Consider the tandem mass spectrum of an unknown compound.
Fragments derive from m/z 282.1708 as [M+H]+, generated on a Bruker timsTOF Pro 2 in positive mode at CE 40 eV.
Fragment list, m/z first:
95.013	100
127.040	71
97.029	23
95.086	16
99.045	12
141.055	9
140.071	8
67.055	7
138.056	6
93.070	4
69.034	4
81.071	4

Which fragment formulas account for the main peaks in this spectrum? 127.040 C6H7O3+, 99.045 C5H7O2+, 97.029 C5H5O2+, 95.086 C7H11+, 95.013 C5H3O2+
Determine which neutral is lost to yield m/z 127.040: C9H17NO
Neutral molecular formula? C15H23NO4
Proposed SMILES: C1CC1(C(=O)OC)C(=O)N1CCOCC(C2CCC2)C1
Substance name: methyl 1-(6-cyclobutyl-1,4-oxazepane-4-carbonyl)cyclopropane-1-carboxylate
